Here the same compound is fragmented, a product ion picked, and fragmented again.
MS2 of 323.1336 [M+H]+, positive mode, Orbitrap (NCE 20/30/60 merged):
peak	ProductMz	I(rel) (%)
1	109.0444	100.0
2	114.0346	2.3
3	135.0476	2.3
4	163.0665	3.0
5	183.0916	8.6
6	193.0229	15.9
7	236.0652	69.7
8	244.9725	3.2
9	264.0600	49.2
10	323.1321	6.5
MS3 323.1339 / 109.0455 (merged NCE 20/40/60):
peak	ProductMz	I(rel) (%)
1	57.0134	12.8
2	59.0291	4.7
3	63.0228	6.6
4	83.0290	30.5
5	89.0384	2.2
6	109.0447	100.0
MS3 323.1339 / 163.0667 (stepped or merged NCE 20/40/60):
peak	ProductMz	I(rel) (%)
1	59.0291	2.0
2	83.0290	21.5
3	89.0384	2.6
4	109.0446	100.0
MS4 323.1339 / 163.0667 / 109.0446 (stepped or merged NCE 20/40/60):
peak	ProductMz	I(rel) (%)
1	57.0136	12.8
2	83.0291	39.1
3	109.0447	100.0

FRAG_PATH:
C15H20FN4OS+, minus C8H14N4OS gives C7H6F+
Chemical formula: C15H19FN4OS
Tentative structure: CC(C)NC(=O)CN(C)c1nnc(Cc2ccc(F)cc2)s1
What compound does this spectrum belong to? 2-({5-[(4-fluorophenyl)methyl]-1,3,4-thiadiazol-2-yl}(methyl)amino)-N-(propan-2-yl)acetamide
